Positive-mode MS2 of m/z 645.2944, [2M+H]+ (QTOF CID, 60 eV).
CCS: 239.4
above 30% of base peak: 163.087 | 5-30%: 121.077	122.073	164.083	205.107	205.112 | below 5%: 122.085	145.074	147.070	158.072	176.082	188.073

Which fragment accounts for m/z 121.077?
C7H9N2+
Predicted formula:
C18H18N4O2
Q: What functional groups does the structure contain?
amide; aniline nitrogen; benzene ring
Compound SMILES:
CC(=O)Nc1cccc(NCc2noc(Cc3ccccc3)n2)c1
